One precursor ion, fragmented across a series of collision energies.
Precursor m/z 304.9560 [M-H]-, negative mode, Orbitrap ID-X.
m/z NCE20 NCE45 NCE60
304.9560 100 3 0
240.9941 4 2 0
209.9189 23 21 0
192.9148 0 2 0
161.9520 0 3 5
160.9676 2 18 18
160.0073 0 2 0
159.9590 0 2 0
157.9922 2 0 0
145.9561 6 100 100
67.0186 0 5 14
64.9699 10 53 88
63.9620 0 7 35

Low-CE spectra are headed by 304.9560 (C10H7Cl2N2O3S-); high-CE spectra are headed by 145.9561 (C5H2Cl2N-).
Question: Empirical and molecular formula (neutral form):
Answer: C10H8Cl2N2O3S
Question: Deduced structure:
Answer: O=S(=O)(NCc1ccco1)c1cnc(Cl)c(Cl)c1
